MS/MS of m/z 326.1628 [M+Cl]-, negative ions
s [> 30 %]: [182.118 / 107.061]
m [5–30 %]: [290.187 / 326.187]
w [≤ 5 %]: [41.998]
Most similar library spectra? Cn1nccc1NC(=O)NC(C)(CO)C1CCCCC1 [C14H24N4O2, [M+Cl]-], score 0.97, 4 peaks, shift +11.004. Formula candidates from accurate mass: C11H26ClN7 (-1.5 ppm), C16H25N3O2 (-4.4 ppm), C12H21N9 (+4.8 ppm); 5 CHNOPSFCl formulas within 5 ppm. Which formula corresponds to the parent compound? C16H25N3O2. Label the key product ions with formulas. 290.187 C16H24N3O2-, 182.118 C10H16NO2-, 107.061 C6H7N2-, 41.998 CNO-. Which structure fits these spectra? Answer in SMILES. c1nccc(NC(=O)NC(C)(CO)C2CCCCC2)c1C. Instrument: Orbitrap ID-X. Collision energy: NCE 30.
